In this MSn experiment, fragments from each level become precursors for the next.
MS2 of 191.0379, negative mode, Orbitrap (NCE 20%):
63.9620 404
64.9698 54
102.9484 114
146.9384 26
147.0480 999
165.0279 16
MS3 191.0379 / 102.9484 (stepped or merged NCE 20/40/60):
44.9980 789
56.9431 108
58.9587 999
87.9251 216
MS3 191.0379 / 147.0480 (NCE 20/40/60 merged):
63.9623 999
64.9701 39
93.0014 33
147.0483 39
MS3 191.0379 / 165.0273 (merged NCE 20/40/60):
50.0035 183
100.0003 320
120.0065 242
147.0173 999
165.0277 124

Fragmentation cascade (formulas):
C7H11O4S-, minus CO2 gives C6H11O2S-
1. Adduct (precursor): [M-H]-
2. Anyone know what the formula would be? C7H12O4S
3. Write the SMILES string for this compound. O=C(O)C1CCCCCS1(=O)=O
4. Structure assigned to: 1,1-Dioxothiepane-2-carboxylic acid
